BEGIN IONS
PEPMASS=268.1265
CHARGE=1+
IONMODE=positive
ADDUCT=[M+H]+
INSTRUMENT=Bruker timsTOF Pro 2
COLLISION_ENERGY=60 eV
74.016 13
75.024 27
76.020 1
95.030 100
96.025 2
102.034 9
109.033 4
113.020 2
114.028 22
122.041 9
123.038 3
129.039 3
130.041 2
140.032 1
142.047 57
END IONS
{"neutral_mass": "267.1183", "precursor_ion": "C13H16F2N3O+", "fragments": "142.047 C7H6F2N+, 114.028 C6H4F2+, 102.034 C7H4N+", "formula": "C13H15F2N3O", "rdbe": "7", "groups": "amide; aniline nitrogen; nitrile; benzene ring; aryl fluoride", "smiles": "CCN(CCC#N)C(=O)CNc1cc(F)ccc1F"}
